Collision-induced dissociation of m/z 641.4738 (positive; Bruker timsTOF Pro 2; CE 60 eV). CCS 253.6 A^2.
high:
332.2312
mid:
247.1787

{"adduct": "[2M+Na]+", "formula": "C17H31N3O2", "smiles": "CC1CCCN(C(=O)C2CCCN(C(=O)NC(C)C)C2)CC1"}
